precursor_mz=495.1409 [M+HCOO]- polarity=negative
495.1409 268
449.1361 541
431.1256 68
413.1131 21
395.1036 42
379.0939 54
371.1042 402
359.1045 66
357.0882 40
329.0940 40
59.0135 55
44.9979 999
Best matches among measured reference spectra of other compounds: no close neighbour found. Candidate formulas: C18H23FN8OS2 (+1.5 ppm), C14H31N2O10PS (-2.2 ppm), C21H22N8S2 (+4.0 ppm), C23H27ClO7 (-4.1 ppm), C21H27F4O2PS (+4.8 ppm); 140 CHNOPSFCl formulas within 5 ppm. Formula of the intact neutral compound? C23H27ClO7. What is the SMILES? OCC1OC(c2ccc(Cl)c(Cc3ccc(OC4CCOC4)cc3)c2)C(O)C(O)C1O. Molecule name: Empagliflozin. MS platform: Orbitrap ID-X. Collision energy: 20% (normalized).
